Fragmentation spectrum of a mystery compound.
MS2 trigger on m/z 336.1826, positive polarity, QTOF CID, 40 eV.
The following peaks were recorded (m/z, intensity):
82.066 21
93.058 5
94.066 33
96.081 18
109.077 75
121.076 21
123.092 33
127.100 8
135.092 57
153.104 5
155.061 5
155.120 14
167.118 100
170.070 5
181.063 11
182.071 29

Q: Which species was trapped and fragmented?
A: [M+H]+
Q: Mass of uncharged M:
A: 335.1746
Q: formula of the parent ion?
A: C19H22N5O+
Q: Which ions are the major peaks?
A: 167.118 C9H15N2O+; 135.092 C8H11N2+; 109.077 C6H9N2+
Q: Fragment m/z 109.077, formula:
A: C6H9N2+
Q: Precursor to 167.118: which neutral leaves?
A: C10H7N3
Q: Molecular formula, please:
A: C19H21N5O
Q: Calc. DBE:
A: 12
Q: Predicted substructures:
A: methoxy; aniline nitrogen; nitrile; benzene ring; pyridine; pyrazole
Q: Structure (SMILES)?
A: COCCn1nc(C)c(CNc2cc(C#N)nc3ccccc23)c1C
